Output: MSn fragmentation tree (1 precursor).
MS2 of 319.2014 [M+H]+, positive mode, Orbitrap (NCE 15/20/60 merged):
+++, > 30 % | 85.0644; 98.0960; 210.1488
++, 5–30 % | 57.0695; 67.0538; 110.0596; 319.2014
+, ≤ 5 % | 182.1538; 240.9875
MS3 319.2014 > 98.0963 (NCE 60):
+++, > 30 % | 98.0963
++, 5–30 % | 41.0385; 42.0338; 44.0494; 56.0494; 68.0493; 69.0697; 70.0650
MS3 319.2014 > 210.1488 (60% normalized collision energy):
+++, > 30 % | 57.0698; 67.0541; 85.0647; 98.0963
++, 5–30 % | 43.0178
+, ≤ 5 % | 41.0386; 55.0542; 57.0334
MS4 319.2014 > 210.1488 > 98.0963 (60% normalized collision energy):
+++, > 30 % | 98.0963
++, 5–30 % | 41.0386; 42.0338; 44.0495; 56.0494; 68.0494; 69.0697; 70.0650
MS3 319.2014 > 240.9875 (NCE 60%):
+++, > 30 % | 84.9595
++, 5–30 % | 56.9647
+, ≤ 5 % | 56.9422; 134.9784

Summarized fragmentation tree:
C18H27N2O3+ -(C12H15NO3)-> C6H12N+
C18H27N2O3+ -(C6H7NO)-> C12H20NO2+ -(C6H8O2)-> C6H12N+
formula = C18H26N2O3
smiles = Cc1cnccc1OCC1CCN(C(=O)C2CCCCO2)CC1
